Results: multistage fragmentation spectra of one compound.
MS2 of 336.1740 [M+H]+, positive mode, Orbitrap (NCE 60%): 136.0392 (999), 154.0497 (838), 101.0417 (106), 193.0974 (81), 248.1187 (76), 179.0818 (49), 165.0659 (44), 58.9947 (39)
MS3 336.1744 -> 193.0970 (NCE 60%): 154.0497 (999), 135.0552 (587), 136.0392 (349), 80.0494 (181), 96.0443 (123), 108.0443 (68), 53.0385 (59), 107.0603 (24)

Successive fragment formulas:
C17H26N3O2S+ -(C7H13NS)-> C10H13N2O2+
Formula: C17H25N3O2S
Smiles: Cn1cccc(C(=O)N2CCCN(C3CCSCC3)CC2)c1=O
